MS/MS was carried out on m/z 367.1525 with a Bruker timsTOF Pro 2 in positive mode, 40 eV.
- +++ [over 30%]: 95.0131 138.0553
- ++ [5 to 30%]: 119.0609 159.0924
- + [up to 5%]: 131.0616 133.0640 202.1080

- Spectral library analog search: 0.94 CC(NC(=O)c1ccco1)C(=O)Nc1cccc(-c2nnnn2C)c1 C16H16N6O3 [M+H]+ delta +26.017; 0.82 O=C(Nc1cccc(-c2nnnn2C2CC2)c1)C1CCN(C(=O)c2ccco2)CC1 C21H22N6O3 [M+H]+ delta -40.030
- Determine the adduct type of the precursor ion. [M+H]+
- Monoisotopic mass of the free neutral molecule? 366.1440
- Which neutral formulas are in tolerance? C15H19FN6O4 (+0.1 ppm), C18H18N6O3 (+3.2 ppm), C14H24ClFN4O4 (-4.9 ppm), C15H22N6O3S (-6.0 ppm), C15H24F2N2O4S (+7.5 ppm); 93 CHNOPSFCl formulas within 10 ppm
- Formula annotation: C18H18N6O3
- Annotated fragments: 202.1080 C10H12N5+; 138.0553 C7H8NO2+; 95.0131 C5H3O2+
- Candidate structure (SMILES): CC(NC(=O)c1ccco1)C(=O)Nc1cccc(-c2nnnn2C2CC2)c1
- Name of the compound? N-[3-(1-cyclopropyl-1H-1,2,3,4-tetrazol-5-yl)phenyl]-2-[(furan-2-yl)formamido]propanamide
